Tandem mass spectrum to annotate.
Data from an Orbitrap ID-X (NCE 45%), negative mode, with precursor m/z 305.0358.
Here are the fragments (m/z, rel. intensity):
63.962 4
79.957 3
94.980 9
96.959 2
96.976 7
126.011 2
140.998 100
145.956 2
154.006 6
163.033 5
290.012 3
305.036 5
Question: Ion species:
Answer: [M-H]-
Question: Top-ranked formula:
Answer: C11H15ClN2O4S
Question: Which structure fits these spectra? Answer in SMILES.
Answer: COc1ccc(Cl)cc1NS(=O)(=O)N1CCOCC1
